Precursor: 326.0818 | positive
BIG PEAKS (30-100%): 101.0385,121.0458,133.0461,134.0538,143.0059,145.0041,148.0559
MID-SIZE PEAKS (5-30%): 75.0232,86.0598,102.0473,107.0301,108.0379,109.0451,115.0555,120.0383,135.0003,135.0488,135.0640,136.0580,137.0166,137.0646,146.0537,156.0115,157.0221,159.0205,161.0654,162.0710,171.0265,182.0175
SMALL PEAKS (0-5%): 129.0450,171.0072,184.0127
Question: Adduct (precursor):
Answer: [M+H]+
Question: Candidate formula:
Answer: C13H13ClFN5O2
Question: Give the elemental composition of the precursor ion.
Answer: C13H14ClFN5O2+
Question: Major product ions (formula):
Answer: 148.0559 C9H7FN+; 143.0059 C7H5ClF+; 134.0538 C9H7F+; 133.0461 C9H6F+; 101.0385 C8H5+
Question: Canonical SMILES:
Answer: O=C(Cn1cnnn1)N1CCOC(c2ccc(F)c(Cl)c2)C1
Question: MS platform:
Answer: Bruker timsTOF Pro 2
Question: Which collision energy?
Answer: 60 eV
Question: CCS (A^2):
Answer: 174.9
